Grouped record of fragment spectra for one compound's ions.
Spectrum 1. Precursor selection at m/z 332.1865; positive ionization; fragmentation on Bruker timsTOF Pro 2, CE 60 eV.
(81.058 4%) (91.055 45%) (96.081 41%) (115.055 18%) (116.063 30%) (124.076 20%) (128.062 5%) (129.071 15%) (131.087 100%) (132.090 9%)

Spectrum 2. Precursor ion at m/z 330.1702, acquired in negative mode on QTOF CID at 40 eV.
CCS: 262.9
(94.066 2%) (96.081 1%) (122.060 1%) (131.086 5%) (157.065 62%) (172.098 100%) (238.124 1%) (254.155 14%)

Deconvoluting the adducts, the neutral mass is 331.1792 from 332.1865 as [M+H]+; 331.1775 from 330.1702 as [M-H]-.
- Suggest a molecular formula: C19H25NO4
- MS2 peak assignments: from the [M+H]+ precursor, 131.087 C10H11+, 124.076 C7H10NO+, 116.063 C9H8+, 96.081 C6H10N+, 91.055 C7H7+
- Give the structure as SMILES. COCC1(C(=O)O)CCCN(C(=O)Cc2ccc3c(c2)CCC3)C1
